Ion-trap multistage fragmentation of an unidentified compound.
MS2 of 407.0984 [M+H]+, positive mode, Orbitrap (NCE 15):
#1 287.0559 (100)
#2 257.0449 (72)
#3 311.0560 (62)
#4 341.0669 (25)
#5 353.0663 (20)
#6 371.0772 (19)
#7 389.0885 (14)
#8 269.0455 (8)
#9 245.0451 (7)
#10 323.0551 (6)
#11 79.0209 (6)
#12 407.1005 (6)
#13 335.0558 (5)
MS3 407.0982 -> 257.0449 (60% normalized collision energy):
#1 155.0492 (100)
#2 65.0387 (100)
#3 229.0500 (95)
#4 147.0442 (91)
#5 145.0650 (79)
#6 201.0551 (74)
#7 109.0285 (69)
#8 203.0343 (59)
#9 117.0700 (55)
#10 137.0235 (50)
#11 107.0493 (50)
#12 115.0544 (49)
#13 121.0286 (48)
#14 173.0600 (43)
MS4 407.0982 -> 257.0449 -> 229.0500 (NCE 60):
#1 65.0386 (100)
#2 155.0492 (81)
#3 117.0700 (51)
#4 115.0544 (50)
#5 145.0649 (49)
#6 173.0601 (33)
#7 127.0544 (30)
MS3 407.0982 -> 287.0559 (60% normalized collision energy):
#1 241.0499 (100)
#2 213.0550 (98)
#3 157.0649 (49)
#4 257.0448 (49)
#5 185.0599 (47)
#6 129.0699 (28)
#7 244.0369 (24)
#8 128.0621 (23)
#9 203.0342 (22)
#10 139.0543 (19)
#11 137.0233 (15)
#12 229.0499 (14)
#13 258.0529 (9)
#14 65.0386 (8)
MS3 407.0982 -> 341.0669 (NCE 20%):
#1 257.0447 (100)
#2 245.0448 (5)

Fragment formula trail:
C19H19O10+ -(C5H10O5)-> C14H9O5+ -(CO)-> C13H9O4+
C19H19O10+ -(C4H8O4)-> C15H11O6+
C19H19O10+ -(CH6O3)-> C18H13O7+
Formula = C19H18O10
Smiles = O=c1c2cc(O)ccc2oc2c(C3OC(CO)C(O)C(O)C3O)c(O)cc(O)c12
Name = Lancerin
